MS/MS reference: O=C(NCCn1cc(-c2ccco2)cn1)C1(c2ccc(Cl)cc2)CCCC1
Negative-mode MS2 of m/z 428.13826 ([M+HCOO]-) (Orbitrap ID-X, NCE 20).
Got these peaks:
strong (>30%): 382.13319 [C21H21ClN3O2-] 44.99772
medium (5-30%): 177.04702 [C11H10Cl-] 133.04026 [C7H5N2O-]
weak (<5%): 382.07623
